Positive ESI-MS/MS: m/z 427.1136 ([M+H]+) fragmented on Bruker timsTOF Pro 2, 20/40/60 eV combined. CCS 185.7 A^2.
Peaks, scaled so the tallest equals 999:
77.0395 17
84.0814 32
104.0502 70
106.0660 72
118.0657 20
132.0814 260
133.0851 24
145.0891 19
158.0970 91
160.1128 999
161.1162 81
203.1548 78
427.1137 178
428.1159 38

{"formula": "C21H23BrN4O", "name": "N-{[3-(3-bromophenyl)-1,2,4-oxadiazol-5-yl]methyl}-N-methyl-1-phenylpiperidin-4-amine", "smiles": "CN(Cc1nc(-c2cccc(Br)c2)no1)C1CCN(c2ccccc2)CC1"}
